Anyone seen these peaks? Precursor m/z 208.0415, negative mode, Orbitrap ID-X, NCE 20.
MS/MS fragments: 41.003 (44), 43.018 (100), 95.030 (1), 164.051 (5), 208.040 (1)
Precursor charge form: [M-H]-
What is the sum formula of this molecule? C10H8FNO3
Report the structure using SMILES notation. O=C(O)C1CC(c2cccc(F)c2)=NO1
